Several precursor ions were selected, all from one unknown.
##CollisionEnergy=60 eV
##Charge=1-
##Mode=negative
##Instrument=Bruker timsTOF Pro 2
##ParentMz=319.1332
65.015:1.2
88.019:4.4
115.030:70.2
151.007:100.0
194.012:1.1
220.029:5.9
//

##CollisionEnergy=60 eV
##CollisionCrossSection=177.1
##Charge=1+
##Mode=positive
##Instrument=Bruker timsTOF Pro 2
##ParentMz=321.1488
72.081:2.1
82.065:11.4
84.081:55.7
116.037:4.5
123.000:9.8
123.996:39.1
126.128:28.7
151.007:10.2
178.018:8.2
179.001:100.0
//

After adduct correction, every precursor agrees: 320.1405 from 319.1332 as [M-H]-; 320.1415 from 321.1488 as [M+H]+.
Formula: C16H21ClN4O
Fragments: from the [M-H]- precursor, 220.029 C10H7ClN3O-, 151.007 C7H4ClN2-, 115.030 C7H3N2-
Smiles: CC(C)N1CCC(NC(=O)c2n[nH]c3ccc(Cl)cc23)CC1
